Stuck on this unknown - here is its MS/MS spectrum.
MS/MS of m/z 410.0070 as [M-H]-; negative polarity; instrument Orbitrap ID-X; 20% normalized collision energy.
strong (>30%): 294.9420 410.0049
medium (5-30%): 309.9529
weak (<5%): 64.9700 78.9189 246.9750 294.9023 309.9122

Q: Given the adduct [M-H]-, what is the neutral mass? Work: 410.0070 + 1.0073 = 411.0143 Da.
The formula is C17H18BrNO4S (+0.7 ppm, RDBE 9).
Fragments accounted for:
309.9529 C12H9BrNO2S-, loss of C5H8O2
294.9420 C12H8BrO2S-, loss of C5H9NO2
Substructures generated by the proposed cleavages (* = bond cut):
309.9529 *NS(=O)(=O)c1ccc(-c2ccc(Br)cc2)cc1
294.9420 *S(=O)(=O)c1ccc(-c2ccc(Br)cc2)cc1
The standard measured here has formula C17H18BrNO4S and structure O=C(O)C(NS(=O)(=O)c1ccc(-c2ccc(Br)cc2)cc1)C(C)C.
